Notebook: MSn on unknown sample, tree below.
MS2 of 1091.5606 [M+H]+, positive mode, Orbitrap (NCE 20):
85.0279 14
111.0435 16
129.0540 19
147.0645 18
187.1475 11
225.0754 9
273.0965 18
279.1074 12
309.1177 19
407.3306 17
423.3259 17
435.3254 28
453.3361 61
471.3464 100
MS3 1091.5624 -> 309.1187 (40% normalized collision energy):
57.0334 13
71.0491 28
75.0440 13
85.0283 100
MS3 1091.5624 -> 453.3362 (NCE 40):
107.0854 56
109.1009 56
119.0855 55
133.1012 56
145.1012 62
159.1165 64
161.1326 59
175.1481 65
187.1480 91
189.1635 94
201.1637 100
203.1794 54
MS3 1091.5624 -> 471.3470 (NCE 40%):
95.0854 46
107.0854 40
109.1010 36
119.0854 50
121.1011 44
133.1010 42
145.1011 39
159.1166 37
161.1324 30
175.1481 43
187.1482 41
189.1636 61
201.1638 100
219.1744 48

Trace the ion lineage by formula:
C53H87O23+ -(C41H66O14)-> C12H21O9+
Q: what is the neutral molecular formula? C53H86O23
Connectivity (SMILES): CC1OC(OC2C(OC(=O)C34CCC(C)(C)CC3C3=CCC5C6(C)CC(O)C(OC7OC(CO)C(O)C(O)C7O)C(C)(CO)C6CCC5(C)C3(C)CC4)OC(CO)C(O)C2O)C(O)C(O)C1OC1OCC(O)C(O)C1O
Q: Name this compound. Polygalasaponin F
